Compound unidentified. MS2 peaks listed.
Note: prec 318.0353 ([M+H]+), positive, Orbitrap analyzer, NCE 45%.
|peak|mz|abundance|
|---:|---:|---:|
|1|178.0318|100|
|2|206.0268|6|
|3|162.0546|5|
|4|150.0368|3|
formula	C16H12ClNO2S
groups	benzene ring; pyridine; aryl chloride
smiles	Cn1c(=O)c(Sc2ccc(Cl)cc2)c(O)c2ccccc21
